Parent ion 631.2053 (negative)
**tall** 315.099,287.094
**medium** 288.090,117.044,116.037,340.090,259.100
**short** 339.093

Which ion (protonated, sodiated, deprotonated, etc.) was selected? [2M-H]-. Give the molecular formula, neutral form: C17H12N6O. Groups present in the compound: amide, benzene ring, pyridine. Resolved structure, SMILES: c1c(NC(=O)c2cccc(-n3cnnn3)c2)cnc2ccccc12. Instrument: Bruker timsTOF Pro 2. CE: 40 eV. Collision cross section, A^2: 236.2.
